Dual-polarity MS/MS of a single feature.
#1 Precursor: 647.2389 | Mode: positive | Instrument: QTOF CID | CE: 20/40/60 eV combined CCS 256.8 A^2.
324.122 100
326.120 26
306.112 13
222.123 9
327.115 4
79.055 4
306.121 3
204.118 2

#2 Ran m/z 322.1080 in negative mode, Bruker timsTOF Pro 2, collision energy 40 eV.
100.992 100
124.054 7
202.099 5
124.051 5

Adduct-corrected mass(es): 323.1158 from 647.2389 as [2M+H]+, 323.1153 from 322.1080 as [M-H]-.
- Assigned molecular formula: C14H18ClN5O2
- Which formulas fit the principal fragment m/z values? from the [2M+H]+ precursor, 324.122 C14H19ClN5O2+, 306.112 C14H17ClN5O+, 79.055 C6H7+
- Can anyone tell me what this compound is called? rac-2-{[(1R,2R)-4-[(4-chloro-1H-pyrazol-1-yl)methyl]-2-hydroxycyclopentyl]amino}-6-methylpyrimidin-4-ol
- Structural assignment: c1(C)cc(O)nc(NC2CC(Cn3cc(Cl)cn3)CC2O)n1
